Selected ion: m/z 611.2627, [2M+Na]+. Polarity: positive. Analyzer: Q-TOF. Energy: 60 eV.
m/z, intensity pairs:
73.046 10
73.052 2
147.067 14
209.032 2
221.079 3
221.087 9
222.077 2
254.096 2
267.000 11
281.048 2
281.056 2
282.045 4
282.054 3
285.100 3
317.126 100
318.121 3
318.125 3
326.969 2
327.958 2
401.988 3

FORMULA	C15H19FN2O3
SMILES	O=C(Nc1ccc(F)c(NC(=O)OC)c1)C1(C)CCCC1
